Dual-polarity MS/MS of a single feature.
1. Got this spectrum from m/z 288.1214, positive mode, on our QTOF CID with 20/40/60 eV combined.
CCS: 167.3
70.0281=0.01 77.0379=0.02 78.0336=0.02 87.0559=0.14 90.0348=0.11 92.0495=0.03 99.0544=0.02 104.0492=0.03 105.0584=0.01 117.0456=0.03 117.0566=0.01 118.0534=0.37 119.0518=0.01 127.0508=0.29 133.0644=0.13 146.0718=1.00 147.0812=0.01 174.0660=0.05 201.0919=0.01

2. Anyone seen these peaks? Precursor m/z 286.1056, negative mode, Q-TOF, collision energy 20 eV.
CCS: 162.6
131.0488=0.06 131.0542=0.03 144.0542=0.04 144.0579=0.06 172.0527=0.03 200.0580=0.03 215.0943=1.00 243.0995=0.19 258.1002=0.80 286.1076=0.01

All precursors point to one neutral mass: 287.1141 from 288.1214 as [M+H]+, 287.1129 from 286.1056 as [M-H]-.
Elemental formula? C12H13N7O2
Peak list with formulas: from the [M+H]+ precursor, 146.0718 C8H8N3+, 127.0508 C5H7N2O2+, 118.0534 C7H6N2+, 90.0348 C6H4N+, 87.0559 C3H7N2O+
What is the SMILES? O=C(CNc1cccc(-n2cnnn2)c1)N1CCNC1=O
Name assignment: 1-(2-{[3-(1H-1,2,3,4-tetrazol-1-yl)phenyl]amino}acetyl)imidazolidin-2-one
